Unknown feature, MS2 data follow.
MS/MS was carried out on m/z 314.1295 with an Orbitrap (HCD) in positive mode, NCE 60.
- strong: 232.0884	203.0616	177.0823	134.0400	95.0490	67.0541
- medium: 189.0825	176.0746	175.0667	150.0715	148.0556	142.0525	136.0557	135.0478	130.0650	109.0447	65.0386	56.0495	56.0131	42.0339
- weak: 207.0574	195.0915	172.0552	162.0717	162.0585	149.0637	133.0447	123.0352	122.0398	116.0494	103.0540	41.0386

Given [M+H]+, one obtains M = 314.1295 - 1.0073 = 313.1222 Da.
20 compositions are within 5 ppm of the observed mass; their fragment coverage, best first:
C17H16FN3O2 -1.4 ppm, 100%
C10H13F2N9O +3.5 ppm, 100%
C12H19N5O3S +4.4 ppm, 95%
Fragment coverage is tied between C17H16FN3O2 and C10H13F2N9O; the assignment is C17H16FN3O2 (-1.4 ppm, RDBE 11).
Explaining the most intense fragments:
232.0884 C12H11FN3O+, loss of C5H6O
203.0616 C11H8FN2O+, loss of C6H9NO
177.0823 C10H10FN2+, loss of C7H7NO2
176.0746 C10H9FN2+, loss of C7H8NO2
175.0667 C10H8FN2+, loss of C7H9NO2
109.0447 C7H6F+, loss of C10H11N3O2; fluorobenzyl
95.0490 C6H7O+, loss of C11H10FN3O
67.0541 C5H7+, loss of C12H10FN3O2
56.0131 C2H2NO+, loss of C15H15FN2O
Parts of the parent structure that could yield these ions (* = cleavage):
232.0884 *CNC(=O)c1cc(-c2ccc(F)cc2)nn1C
203.0616 *C(=O)c1cc(-c2ccc(F)cc2)nn1C
177.0823 *c1cc(-c2ccc(F)cc2)nn1C
176.0746 *c1cc(-c2ccc(F)cc2)nn1C
Confirmed: Cn1nc(-c2ccc(F)cc2)cc1C(=O)NCCc1ccoc1 (C17H16FN3O2).
